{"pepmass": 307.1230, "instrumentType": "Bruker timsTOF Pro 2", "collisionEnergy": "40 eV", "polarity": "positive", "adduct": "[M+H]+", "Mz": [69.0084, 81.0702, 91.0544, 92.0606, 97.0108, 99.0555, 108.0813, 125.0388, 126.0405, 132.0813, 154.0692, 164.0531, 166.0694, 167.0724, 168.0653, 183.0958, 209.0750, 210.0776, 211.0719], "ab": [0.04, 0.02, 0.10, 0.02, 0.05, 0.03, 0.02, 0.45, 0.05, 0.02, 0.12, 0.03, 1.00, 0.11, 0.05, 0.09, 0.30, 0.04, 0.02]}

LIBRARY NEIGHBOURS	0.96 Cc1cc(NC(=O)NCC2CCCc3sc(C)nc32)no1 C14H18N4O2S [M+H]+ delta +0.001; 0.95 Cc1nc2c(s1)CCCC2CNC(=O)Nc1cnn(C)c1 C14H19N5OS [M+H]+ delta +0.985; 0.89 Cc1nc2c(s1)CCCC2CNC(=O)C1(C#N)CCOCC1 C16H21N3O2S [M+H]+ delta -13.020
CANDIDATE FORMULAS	C14H18N4O2S (+2.2 ppm), C9H13F3N8O (-2.3 ppm), C12H20FN2O4P (+4.1 ppm), C9H19ClN8S (+5.0 ppm); 41 CHNOPSFCl formulas within 10 ppm
FORMULA	C14H18N4O2S
FRAGMENTS	209.0750 C10H13N2OS+; 183.0958 C9H15N2S+; 166.0694 C9H12NS+; 154.0692 C8H12NS+; 97.0108 C5H5S+
SMILES	O=C(NCC1CCCc2sc(C)nc21)Nc1nocc1C
